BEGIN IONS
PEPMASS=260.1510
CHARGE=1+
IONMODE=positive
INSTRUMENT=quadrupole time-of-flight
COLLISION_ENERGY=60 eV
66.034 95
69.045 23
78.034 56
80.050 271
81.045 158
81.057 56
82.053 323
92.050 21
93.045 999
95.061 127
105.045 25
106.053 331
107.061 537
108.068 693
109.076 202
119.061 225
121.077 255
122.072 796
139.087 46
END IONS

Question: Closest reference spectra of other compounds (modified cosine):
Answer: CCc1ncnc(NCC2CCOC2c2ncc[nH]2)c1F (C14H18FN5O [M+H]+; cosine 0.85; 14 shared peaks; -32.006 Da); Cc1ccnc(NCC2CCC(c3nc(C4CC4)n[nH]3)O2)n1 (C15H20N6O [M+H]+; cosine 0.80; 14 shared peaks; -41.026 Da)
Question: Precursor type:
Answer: [M+H]+
Question: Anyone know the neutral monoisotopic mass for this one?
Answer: 259.1433
Question: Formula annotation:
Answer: C13H17N5O
Question: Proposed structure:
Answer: Cc1ccnc(NCC2CCOC2c2ncc[nH]2)n1
